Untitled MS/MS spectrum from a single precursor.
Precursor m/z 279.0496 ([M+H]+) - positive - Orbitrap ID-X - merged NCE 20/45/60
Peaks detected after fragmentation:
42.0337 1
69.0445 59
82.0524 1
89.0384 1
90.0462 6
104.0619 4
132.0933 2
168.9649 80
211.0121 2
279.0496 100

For [M+H]+ the neutral molecule weighs 279.0496 - 1.0073 = 278.0423.
Elemental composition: C13H15BrN2, +1.7 ppm, RDBE 7.
The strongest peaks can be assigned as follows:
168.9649 C7H6Br+, loss of C6H10N2
104.0619 C8H8+, loss of C5H8BrN2
90.0462 C7H6+, loss of C6H10BrN2
69.0445 C3H5N2+, loss of C10H11Br
Assign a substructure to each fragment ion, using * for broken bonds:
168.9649 *Cc1ccc(Br)cc1
104.0619 *CCc1ccc(*)cc1
90.0462 *Cc1ccc(*)cc1
69.0445 *n1ccnc1
The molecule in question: Heme Oxygenase-1-IN-1 (C13H15BrN2), SMILES Brc1ccc(CCCCn2ccnc2)cc1.
